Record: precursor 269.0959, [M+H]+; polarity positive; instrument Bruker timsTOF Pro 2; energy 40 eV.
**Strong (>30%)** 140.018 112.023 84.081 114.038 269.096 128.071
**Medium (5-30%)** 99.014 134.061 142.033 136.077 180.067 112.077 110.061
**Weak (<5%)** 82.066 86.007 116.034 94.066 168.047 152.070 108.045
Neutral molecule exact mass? 268.0882. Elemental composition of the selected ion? C12H17N2O3S+. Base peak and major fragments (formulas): 142.033 C6H8NOS+; 140.018 C6H6NOS+; 128.071 C6H10NO2+; 114.038 C5H8NS+; 112.077 C6H10NO+; 112.023 C5H6NS+; 99.014 C4H5NS+; 84.081 C5H10N+. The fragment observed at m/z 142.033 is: C6H8NOS+. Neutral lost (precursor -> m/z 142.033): C6H9NO2. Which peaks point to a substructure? 84.081 = tetrahydropyridinium (piperidine type). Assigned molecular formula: C12H16N2O3S. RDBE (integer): 6. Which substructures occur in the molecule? carboxylic acid, amide, piperidine, thiazole. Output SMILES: CCc1ncc(C(=O)N2CCCC(C(=O)O)C2)s1.
